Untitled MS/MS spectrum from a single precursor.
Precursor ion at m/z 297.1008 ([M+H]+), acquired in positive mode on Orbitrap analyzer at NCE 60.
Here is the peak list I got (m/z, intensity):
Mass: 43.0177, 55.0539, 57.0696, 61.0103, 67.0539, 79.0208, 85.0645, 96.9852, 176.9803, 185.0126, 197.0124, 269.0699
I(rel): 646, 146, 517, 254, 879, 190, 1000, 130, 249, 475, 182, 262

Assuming [M+H]+, what neutral mass results? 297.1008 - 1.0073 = 296.0935 Da.
There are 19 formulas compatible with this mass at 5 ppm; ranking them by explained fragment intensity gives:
C7H17ClN8OS +0.2 ppm, 95%
C12H16N4O3S -2.7 ppm, 95%
C11H18ClFN2O4 -1.3 ppm, 86%
C12H22ClO4P -3.0 ppm, 83%
C13H22Cl2O3 -3.6 ppm, 83%
Parsimony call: C12H16N4O3S (-2.7 ppm, RDBE 7) beats C7H17ClN8OS, which covers the fragments equally but needs more heteroatom kinds.
Observed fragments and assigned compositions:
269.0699 C10H13N4O3S+, loss of ethylene (C2H4)
197.0124 C6H5N4O2S+, loss of C6H12O
185.0126 C5H5N4O2S+, loss of C7H12O
85.0645 C5H9O+, loss of C7H8N4O2S
67.0539 C5H7+, loss of C7H10N4O3S
57.0696 C4H9+, loss of C8H8N4O3S; butyl cation
43.0177 C2H3O+, loss of C10H14N4O2S
Here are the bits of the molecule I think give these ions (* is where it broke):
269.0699 *OC(=O)c1ncn2nc(NCC3CCCO3)sc12
185.0126 *Nc1nn2cnc(C(=O)O*)c2s1
85.0645 *CC1CCCO1
Correct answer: CCOC(=O)c1ncn2nc(NCC3CCCO3)sc12 with formula C12H16N4O3S
